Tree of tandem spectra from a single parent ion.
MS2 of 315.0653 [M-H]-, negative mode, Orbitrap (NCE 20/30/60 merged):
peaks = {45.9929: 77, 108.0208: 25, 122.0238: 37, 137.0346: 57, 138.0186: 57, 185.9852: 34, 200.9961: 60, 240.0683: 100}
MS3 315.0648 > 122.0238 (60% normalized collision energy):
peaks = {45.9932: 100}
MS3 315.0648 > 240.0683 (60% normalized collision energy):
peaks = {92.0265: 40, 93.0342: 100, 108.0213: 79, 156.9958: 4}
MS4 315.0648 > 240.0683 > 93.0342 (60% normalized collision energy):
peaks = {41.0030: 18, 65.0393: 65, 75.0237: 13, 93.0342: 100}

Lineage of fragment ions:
C12H15N2O6S- -(C6H11NO4S)-> C6H4NO2-
C12H15N2O6S- -(CHNO3)-> C11H14NO3S- -(C5H9NO2S)-> C6H5O-
- Formula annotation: C12H16N2O6S
- 2D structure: S(=O)(=O)(NC(CC(C)C)C(=O)O)c1ccccc1[N+](=O)[O-]
